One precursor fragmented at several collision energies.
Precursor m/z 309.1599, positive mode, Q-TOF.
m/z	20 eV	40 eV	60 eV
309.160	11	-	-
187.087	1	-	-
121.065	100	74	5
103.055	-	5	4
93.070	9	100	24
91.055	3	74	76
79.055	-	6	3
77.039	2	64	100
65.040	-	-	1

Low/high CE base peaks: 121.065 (C8H9O+) / 77.039 (C6H5+).
Q: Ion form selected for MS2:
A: [M+H]+
Q: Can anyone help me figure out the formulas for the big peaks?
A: 121.065 C8H9O+; 93.070 C7H9+; 91.055 C7H7+; 77.039 C6H5+
Q: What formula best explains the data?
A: C19H20N2O2
Q: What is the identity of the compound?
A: 3-(4-{[4-(hydroxymethyl)phenyl]methyl}morpholin-2-yl)benzonitrile
Q: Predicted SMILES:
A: N#Cc1cccc(C2CN(Cc3ccc(CO)cc3)CCO2)c1
